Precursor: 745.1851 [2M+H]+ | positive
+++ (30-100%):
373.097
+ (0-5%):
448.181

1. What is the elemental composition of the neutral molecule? C17H16N4O4S
2. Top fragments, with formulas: 373.097 C17H17N4O4S+
3. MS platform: Bruker timsTOF Pro 2
4. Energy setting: 20 eV
5. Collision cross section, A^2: 274.1
